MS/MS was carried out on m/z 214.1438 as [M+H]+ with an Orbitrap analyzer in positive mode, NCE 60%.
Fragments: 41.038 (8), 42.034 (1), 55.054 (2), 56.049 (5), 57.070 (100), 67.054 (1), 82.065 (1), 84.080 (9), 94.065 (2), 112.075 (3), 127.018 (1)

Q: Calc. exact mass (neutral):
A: 213.1365
Q: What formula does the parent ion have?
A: C11H20NO3+
Q: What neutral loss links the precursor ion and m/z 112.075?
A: C5H10O2
Q: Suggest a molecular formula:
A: C11H19NO3
Q: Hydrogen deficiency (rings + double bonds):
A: 3
Q: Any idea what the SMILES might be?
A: CC(C)(C)C(=O)N1CCC(C(=O)O)CC1
